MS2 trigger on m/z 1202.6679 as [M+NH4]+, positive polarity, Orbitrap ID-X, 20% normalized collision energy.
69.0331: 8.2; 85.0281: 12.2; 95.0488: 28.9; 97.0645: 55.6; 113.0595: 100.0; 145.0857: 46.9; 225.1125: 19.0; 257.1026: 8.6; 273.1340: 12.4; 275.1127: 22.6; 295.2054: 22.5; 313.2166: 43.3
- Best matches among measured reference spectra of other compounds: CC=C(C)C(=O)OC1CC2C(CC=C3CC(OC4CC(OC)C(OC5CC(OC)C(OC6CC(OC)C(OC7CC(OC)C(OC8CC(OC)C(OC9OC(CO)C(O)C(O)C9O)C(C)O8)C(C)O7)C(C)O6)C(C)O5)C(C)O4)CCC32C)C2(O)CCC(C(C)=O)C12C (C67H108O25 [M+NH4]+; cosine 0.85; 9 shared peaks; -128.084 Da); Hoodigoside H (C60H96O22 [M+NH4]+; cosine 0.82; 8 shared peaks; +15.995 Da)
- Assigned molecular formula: C60H96O23
- Key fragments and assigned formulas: 313.2166 C21H29O2+, 113.0595 C6H9O2+, 97.0645 C6H9O+
- Degrees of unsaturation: 13
- Identify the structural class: Steroids and steroid derivatives / Steroidal glycosides
- Suggested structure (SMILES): CC=C(C)C(=O)OC1CC2C(CC=C3CC(OC4CC(OC)C(OC5CC(OC)C(OC6OC(C)C(OC7CC(OC)C(OC8OC(CO)C(O)C(O)C8O)C(C)O7)C(OC)C6O)C(C)O5)C(C)O4)CCC32C)C2(O)CCC(C(C)=O)C12C
- Annotated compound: Hoodigoside G
- List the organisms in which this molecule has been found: Hoodia gordonii
